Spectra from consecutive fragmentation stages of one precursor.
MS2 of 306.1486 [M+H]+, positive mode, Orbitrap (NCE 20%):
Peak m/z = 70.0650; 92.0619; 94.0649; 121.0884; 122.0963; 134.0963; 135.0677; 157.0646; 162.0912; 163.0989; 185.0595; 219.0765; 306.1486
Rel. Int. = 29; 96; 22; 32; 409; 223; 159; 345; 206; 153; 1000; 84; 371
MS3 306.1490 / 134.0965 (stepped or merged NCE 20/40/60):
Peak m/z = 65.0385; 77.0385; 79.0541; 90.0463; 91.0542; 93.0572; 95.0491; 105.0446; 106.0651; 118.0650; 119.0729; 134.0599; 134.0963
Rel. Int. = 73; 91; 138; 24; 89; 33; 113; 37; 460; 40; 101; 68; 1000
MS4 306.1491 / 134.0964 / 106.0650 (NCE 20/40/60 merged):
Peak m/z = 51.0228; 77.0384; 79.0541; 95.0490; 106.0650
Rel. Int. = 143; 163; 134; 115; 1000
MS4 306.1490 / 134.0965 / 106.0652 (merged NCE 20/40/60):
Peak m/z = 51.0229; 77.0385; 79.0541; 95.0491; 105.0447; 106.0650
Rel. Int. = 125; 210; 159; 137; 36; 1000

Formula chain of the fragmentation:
C20H20NO2+, minus C11H8O2 gives C9H12N+, minus C2H4 gives C7H8N+
C20H20NO2+, minus C11H8O2 gives C9H12N+, minus C2H4 gives C7H8N+
- Formula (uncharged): C20H19NO2
- Structure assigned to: N-ethyl-2-(1-naphthyloxy)-N-phenylacetamide
- SMILES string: CCN(C(=O)COc1cccc2ccccc12)c1ccccc1
